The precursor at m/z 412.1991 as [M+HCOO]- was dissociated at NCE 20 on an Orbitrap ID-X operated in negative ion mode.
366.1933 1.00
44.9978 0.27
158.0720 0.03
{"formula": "C20H25N5O2", "smiles": "Cc1c(C(=O)NC2CCN(C(=O)C3CC3)CC2C)cnn1-c1ccncc1"}
